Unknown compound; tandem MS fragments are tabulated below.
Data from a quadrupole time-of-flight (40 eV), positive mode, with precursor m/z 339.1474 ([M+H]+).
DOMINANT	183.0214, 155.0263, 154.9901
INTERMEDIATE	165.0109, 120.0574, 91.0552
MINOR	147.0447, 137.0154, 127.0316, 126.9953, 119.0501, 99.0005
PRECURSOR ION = C17H24ClN2O3+
FORMULA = C17H23ClN2O3
SMILES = CCOc1cc(Cl)ccc1C(=O)N1CCC(N2CCOCC2)C1
